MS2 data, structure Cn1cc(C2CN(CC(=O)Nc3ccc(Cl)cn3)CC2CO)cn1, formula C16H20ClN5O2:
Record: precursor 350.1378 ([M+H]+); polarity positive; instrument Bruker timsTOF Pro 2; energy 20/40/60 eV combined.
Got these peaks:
Moderate:
121.0763 [C7H9N2+], 141.0217 [C6H6ClN2+], 182.1290 [C9H16N3O+]
Intense:
95.0606 [C5H7N2+], 169.0169 [C7H6ClN2O+], 194.1293 [C10H16N3O+], 350.1385 [C16H21ClN5O2+]
